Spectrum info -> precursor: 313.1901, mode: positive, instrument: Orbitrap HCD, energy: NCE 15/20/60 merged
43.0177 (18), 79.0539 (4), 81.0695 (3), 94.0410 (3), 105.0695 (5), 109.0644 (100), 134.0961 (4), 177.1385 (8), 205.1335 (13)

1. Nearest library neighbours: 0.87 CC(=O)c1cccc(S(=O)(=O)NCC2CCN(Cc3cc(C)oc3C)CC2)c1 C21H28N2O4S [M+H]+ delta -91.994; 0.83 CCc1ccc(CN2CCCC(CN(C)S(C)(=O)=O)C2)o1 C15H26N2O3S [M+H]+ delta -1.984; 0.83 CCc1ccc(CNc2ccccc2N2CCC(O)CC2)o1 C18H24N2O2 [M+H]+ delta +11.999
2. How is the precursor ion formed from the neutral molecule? [M+H]+
3. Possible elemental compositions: C14H25ClN6 (-0.3 ppm), C11H28N4O4S (-1.0 ppm), C9H22F2N8O2 (-1.8 ppm), C19H24N2O2 (-3.1 ppm), C12H29N2O5P (+4.5 ppm); 13 CHNOPSFCl formulas within 5 ppm
4. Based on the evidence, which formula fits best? C19H24N2O2
5. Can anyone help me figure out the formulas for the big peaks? 205.1335 C12H17N2O+, 177.1385 C11H17N2+, 134.0961 C9H12N+, 109.0644 C7H9O+, 105.0695 C8H9+, 94.0410 C6H6O+, 79.0539 C6H7+, 43.0177 C2H3O+
